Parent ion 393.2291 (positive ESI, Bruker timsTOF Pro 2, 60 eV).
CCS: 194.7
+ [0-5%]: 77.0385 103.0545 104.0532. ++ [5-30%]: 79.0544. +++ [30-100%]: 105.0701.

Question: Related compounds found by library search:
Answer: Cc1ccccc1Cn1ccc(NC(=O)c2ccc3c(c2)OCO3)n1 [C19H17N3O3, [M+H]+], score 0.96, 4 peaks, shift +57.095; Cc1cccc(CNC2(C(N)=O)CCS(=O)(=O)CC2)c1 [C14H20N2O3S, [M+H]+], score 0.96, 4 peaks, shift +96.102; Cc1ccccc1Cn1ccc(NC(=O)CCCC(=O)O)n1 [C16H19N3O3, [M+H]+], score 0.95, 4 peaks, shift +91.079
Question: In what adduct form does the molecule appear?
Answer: [M+H]+
Question: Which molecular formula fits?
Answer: C23H28N4O2
Question: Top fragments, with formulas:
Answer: 105.0701 C8H9+, 103.0545 C8H7+, 79.0544 C6H7+, 77.0385 C6H5+
Question: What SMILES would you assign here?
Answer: O=c1c(NC(=O)CCN(C)Cc2ccc(C)cc2)c(C)n(C)n1-c1ccccc1
Question: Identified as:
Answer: N-(1,5-dimethyl-3-oxo-2-phenyl-2,3-dihydro-1H-pyrazol-4-yl)-3-{methyl[(4-methylphenyl)methyl]amino}propanamide
